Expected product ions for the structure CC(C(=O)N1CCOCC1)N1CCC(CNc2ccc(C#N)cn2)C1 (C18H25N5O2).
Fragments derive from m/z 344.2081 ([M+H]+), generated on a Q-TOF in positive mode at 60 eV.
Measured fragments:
strong (> 30 %): 103.0295, 110.0968, 132.0562, 172.0874 | medium (5–30 %): 82.0654, 105.0453, 120.0558, 130.0407, 143.0603, 144.0556, 155.0610, 156.0585, 157.0638, 170.0719, 184.0868, 186.1035 | weak (≤ 5 %): 96.0807, 145.0768, 171.0788, 229.1456
